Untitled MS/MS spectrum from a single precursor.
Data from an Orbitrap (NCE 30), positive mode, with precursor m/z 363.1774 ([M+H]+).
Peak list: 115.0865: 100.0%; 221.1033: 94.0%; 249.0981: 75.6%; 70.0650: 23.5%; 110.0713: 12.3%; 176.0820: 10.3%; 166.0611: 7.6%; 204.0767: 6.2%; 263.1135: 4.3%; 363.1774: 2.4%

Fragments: 249.0981 C11H13N4O3+; 221.1033 C10H13N4O2+; 115.0865 C5H11N2O+; 110.0713 C5H8N3+; 70.0650 C4H8N+
Formula: C16H22N6O4
Rdbe: 9
Np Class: Amino acids and Peptides; Small peptides
Name: protirelin
Smiles: NC(=O)C1CCCN1C(=O)C(Cc1cnc[nH]1)NC(=O)C1CCC(=O)N1
